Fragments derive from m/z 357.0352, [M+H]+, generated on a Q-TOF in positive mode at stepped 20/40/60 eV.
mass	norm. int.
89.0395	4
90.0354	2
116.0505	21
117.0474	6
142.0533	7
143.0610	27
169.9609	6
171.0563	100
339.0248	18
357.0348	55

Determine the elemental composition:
C16H13BrN4O
Suggested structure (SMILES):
Cc1cc(Br)cnc1NC(=O)c1ccc(-n2cccn2)cc1
